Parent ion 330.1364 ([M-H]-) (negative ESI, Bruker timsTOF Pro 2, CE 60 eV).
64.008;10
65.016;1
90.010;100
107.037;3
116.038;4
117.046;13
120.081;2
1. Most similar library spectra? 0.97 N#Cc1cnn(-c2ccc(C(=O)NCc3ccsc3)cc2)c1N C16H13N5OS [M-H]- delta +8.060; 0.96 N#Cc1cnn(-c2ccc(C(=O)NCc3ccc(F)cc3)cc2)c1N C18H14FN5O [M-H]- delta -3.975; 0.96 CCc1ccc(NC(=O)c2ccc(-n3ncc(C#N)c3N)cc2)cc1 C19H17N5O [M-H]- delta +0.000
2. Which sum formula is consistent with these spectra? C19H17N5O
3. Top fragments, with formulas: 90.010 C4N3-; 64.008 C3N2-
4. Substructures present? amide, nitrile, benzene ring, pyrazole
5. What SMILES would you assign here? c1nn(-c2ccc(C(=O)Nc3cc(C)cc(C)c3)cc2)c(N)c1C#N
